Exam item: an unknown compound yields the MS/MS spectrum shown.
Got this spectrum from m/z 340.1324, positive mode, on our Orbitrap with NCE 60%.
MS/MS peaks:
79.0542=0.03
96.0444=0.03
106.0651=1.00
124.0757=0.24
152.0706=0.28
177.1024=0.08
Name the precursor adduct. [M+H]+
Determine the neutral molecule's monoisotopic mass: 339.1253
Give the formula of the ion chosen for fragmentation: C15H22N3O4S+
Annotated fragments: 177.1024 C10H13N2O+, 152.0706 C8H10NO2+, 124.0757 C7H10NO+, 106.0651 C7H8N+
Which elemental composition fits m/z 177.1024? C10H13N2O+
From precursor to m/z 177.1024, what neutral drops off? C5H9NO3S
Which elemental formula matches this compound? C15H21N3O4S
Degrees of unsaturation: 7
Which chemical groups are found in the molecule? amide, pyridine
SMILES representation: CCc1cccnc1C(=O)NC(C)C(=O)N1CCS(=O)(=O)CC1
